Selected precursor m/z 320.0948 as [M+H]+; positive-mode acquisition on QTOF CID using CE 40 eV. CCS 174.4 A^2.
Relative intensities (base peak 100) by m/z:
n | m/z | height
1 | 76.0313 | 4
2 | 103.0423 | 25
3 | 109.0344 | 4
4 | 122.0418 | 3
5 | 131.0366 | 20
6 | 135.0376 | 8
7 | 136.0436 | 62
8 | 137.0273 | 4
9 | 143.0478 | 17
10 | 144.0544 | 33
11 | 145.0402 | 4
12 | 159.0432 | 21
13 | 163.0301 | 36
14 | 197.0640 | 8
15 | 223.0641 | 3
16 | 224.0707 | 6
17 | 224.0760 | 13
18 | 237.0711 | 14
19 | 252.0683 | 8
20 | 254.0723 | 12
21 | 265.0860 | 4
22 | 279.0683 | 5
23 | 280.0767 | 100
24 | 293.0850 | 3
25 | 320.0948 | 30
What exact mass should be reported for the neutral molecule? 319.0869
Ion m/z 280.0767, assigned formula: C15H9FN4O+
Candidate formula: C17H10FN5O
Which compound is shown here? 2-[2-(4-fluorophenyl)-5-oxo-5H,6H-[1,2,4]triazolo[1,5-c]quinazolin-6-yl]acetonitrile
2D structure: N#CCn1c(=O)n2nc(-c3ccc(F)cc3)nc2c2ccccc21
